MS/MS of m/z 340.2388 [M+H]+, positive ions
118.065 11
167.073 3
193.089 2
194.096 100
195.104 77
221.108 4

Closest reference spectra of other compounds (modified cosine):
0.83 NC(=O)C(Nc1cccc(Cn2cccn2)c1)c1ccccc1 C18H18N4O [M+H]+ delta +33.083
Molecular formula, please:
C21H29N3O
Which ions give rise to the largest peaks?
195.104 C14H13N+; 194.096 C14H12N+; 118.065 C8H8N+
What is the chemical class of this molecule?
Pyridines and derivatives / Pheniramines
Identify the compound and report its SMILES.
c1ccccc1C(CCN(C(C)C)C(C)C)(C(N)=O)c1ccccn1
Assigned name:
disopyramide
MS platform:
Orbitrap ID-X
Energy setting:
NCE 60
